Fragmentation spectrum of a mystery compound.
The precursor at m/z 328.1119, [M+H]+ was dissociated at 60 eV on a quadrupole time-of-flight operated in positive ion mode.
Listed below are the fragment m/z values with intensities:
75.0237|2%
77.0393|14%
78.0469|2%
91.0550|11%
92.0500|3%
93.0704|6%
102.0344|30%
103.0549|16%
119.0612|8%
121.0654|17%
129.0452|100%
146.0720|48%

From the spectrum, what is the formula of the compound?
C17H17N3O2S
Elucidated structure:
CC(Nc1ncnc2ccccc12)c1ccc(S(C)(=O)=O)cc1
